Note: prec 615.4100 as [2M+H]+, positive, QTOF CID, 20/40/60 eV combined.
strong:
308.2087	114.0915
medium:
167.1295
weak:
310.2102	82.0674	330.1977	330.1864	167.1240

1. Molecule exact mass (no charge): 307.2008
2. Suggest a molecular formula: C15H25N5O2
3. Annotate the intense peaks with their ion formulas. 308.2087 C15H26N5O2+; 167.1295 C8H15N4+; 114.0915 C6H12NO+
4. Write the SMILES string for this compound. COC1CC(C(=O)NCc2nnc3n2CCCCC3)N(C)C1
